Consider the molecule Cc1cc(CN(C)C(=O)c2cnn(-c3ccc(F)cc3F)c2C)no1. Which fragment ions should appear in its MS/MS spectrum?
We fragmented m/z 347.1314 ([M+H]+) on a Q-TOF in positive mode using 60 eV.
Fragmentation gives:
INTENSE (over 30%): m/z 154.047	221.053
MODERATE (5 to 30%): m/z 152.032	178.035	166.047	169.058	113.021	193.058	127.036	173.052	146.041	192.050	126.034	140.031	125.020	147.036
